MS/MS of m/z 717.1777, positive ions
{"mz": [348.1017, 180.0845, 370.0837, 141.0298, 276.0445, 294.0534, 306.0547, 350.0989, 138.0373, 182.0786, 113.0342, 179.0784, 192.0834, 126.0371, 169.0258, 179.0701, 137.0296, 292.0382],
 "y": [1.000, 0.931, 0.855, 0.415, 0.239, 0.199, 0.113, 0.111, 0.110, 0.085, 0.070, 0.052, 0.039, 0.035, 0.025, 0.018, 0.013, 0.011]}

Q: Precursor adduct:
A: [2M+Na]+
Q: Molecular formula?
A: C16H17N3O4S
Q: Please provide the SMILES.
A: c1cccc2c1N(C(=O)CN1C(=O)C(=O)N(C)C1=O)CCC(C)S2
Q: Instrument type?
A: Bruker timsTOF Pro 2
Q: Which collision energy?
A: 60 eV
Q: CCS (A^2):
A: 250.1
